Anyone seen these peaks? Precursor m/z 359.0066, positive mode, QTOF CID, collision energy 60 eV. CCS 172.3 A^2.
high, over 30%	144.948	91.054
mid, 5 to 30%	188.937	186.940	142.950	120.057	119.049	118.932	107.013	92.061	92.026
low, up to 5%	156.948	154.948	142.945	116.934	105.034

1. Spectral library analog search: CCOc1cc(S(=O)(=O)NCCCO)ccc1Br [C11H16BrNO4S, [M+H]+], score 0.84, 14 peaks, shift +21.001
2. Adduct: [M+H]+
3. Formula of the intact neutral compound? C13H15BrN2O3S
4. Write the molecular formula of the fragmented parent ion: C13H16BrN2O3S+
5. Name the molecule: 1-(4-bromo-3-ethoxybenzenesulfonyl)-2-ethyl-1H-imidazole
6. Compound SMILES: CCOc1cc(S(=O)(=O)n2ccnc2CC)ccc1Br
